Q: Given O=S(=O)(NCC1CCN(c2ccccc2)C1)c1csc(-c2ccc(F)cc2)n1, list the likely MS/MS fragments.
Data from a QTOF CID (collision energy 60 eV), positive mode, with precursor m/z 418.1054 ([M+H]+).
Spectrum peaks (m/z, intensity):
[(104.0500,0.210), (105.0577,0.151), (106.0655,0.167), (130.0659,0.192), (139.0017,0.173), (144.0814,0.421), (158.0971,1.000), (178.0126,0.164)]
Collision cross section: 197.4
